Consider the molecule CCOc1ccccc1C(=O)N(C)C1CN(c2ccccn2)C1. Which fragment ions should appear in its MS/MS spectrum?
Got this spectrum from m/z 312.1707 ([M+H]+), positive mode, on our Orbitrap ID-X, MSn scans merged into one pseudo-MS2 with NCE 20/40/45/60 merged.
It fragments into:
| m/z | rel. int. |
|---|---|
| 51.0229 | 10 |
| 65.0385 | 10 |
| 77.0384 | 11 |
| 78.0337 | 26 |
| 95.0490 | 7 |
| 96.0442 | 20 |
| 103.0540 | 8 |
| 121.0282 | 7 |
| 121.0646 | 16 |
| 131.0602 | 9 |
| 132.0680 | 7 |
| 133.0758 | 100 |
| 134.0598 | 6 |
| 149.0594 | 11 |
| 151.0864 | 11 |
| 312.1704 | 86 |
